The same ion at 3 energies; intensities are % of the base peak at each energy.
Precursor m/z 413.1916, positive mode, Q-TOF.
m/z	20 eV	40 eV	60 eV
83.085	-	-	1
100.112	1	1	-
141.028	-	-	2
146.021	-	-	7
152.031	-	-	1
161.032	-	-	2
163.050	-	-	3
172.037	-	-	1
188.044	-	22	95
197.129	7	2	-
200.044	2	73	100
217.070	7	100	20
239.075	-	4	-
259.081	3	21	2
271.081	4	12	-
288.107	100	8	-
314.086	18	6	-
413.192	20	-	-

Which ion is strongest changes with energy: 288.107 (C11H13F3N5O+) at the low end, 200.044 (C8H5F3N3+) at the high end.
- Ionization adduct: [M+H]+
- Provide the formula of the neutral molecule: C18H23F3N6O2
- Proposed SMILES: O=C(CCNC(=O)NC1CCCCC1)NCc1nnc2ccc(C(F)(F)F)cn12
- State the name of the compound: 3-[(cyclohexylcarbamoyl)amino]-N-{[6-(trifluoromethyl)-[1,2,4]triazolo[4,3-a]pyridin-3-yl]methyl}propanamide
